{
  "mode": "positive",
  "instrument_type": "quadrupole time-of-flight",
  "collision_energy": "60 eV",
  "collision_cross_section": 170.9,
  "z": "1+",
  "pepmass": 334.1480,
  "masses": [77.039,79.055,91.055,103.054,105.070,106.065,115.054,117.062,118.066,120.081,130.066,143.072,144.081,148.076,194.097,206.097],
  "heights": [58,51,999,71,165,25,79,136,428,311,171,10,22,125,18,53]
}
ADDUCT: [M+H]+
FORMULA: C18H23NO3S
DIAGNOSTIC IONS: 91.055 = benzyl/tropylium; 77.039 = phenyl
SMILES: COC(CNc1ccccc1CS(C)(=O)=O)Cc1ccccc1
